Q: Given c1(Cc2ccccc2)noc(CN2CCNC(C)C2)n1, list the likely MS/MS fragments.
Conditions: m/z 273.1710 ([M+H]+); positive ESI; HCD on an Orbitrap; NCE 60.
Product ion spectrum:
intense, >30% at m/z 70.065 [C4H8N+], 98.083 [C5H10N2+], 113.107 [C6H13N2+].
moderate, 5-30% at m/z 42.034 [C2H4N+], 72.080 [C4H10N+], 84.080 [C5H10N+], 97.007, 125.002, 132.055 [C7H6N3+].
faint, <5% at m/z 44.049 [C2H6N+], 56.049 [C3H6N+], 58.065 [C3H8N+].
